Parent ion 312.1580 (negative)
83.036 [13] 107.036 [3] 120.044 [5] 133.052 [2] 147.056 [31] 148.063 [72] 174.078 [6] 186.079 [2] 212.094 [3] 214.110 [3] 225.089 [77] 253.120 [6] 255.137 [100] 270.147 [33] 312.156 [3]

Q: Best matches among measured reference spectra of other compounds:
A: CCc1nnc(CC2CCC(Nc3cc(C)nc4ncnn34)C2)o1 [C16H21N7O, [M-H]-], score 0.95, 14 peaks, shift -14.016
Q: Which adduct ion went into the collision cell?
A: [M-H]-
Q: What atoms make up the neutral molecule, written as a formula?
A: C15H19N7O
Q: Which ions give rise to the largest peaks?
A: 270.147 C13H16N7-; 174.078 C8H8N5-; 148.063 C6H6N5-; 147.056 C8H7N2O-; 120.044 C7H6NO-
Q: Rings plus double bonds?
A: 10
Q: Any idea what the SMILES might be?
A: Cc1cc(NC2CCC(Cc3nnc(C)o3)C2)n2ncnc2n1
Q: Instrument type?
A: Bruker timsTOF Pro 2
Q: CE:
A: 40 eV
Q: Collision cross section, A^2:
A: 174.2
